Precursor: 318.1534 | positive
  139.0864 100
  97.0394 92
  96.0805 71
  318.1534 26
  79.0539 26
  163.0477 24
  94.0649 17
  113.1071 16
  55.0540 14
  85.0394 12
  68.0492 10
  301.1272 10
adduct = [M+H]+
neutral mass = 317.1463
candidate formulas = C13H18F3N5O (-0.7 ppm), C9H24ClN5O5 (-1.5 ppm), C9H25FN5O2PS (+3.4 ppm); 17 CHNOPSFCl formulas within 5 ppm
formula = C13H18F3N5O
fragments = 139.0864 C7H11N2O+; 97.0394 C4H5N2O+; 96.0805 C6H10N+
rdbe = 6
smiles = c1c(C(F)(F)F)nn(C)c1CNC(=O)N1CC2CCC2(N)C1
instrument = Orbitrap ID-X
collision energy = stepped or merged NCE 20/30/60
